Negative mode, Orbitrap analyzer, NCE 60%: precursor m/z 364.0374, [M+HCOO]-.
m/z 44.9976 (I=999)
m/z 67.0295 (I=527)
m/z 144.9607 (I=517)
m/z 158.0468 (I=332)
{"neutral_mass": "319.0392", "formula": "C14H11Cl2N5", "fragments": "158.0468 C7H4N5-; 67.0295 C3H3N2-", "rdbe": "11", "smiles": "c1(Cl)ccc(CNc2cc(-n3ccnc3)ncn2)c(Cl)c1"}
